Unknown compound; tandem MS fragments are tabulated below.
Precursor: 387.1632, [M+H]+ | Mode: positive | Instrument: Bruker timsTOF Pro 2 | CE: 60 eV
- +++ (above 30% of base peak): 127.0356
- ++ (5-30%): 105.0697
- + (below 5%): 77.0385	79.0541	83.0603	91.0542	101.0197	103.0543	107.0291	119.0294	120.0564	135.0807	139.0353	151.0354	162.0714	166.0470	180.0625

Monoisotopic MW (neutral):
386.1554
Do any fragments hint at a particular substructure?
77.0385 = phenyl
Which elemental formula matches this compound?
C20H20F2N4O2
What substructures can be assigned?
amide, methoxy, benzene ring, aryl fluoride
Which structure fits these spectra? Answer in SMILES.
n1(Cc2ccc(F)cc2F)nnc(C(=O)NCCc2cccc(OC)c2)c1C
Any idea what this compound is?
1-[(2,4-difluorophenyl)methyl]-N-[2-(3-methoxyphenyl)ethyl]-5-methyl-1H-1,2,3-triazole-4-carboxamide
